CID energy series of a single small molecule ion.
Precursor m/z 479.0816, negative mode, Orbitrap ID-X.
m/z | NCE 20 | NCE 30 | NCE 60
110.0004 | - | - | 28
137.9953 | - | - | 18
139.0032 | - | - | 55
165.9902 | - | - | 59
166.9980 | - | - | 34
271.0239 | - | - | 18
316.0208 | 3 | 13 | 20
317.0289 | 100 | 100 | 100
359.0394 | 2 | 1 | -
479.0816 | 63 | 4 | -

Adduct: [M-H]-
Formula: C21H20O13
Np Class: Shikimates and Phenylpropanoids; Flavonoids; Flavonols
Smiles: O=c1c(O)c(-c2ccc(O)c(O)c2)oc2cc(OC3OC(CO)C(O)C(O)C3O)c(O)c(O)c12
Name: Quercetagitrin
